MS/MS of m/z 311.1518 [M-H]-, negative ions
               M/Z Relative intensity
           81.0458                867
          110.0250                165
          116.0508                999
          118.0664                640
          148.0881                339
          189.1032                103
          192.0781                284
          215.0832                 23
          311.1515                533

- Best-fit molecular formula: C17H20N4O2
- In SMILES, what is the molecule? Cc1nccn1CC(=O)NC(C)C(=O)N1CCc2ccccc21
- Instrument: Bruker timsTOF Pro 2
- Which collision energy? stepped 20/40/60 eV
- CCS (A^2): 174.6
